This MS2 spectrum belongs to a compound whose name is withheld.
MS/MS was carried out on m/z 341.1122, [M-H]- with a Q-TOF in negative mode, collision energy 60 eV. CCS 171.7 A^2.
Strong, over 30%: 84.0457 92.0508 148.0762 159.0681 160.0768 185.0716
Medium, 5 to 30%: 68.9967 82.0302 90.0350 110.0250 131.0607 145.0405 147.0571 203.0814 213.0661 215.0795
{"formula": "C16H17F3N2O3", "smiles": "O=C(Nc1cccc(C(=O)N2CCC(O)(C(F)(F)F)C2)c1)C1CC1"}
